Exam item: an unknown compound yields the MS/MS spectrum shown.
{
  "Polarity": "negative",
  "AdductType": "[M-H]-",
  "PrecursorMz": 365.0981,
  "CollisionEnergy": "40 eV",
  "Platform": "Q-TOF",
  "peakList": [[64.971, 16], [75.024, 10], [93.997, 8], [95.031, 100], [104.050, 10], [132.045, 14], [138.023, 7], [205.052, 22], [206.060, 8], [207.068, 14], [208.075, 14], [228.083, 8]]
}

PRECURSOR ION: C17H18FN2O4S-
FORMULA: C17H19FN2O4S
GROUPS: amide, alcohol, sulfonamide, benzene ring, aryl fluoride
SMILES: CN(CCO)S(=O)(=O)c1ccccc1CNC(=O)c1ccccc1F
